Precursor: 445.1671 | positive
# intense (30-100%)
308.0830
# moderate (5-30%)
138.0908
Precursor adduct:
[M+H]+
Formula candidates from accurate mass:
C25H21FN4O3 (+0.1 ppm), C14H27Cl2F5N6 (+0.9 ppm), C16H24N6O9 (-1.5 ppm), C11H27F3N6O7S (-3.6 ppm); 116 CHNOPSFCl formulas within 5 ppm
Top-ranked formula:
C25H21FN4O3
Canonical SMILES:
CCOc1ccc(NC(=O)c2cnn(-c3ccccc3)c2NC(=O)c2ccccc2F)cc1
MS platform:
Orbitrap ID-X
Which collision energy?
NCE 20%
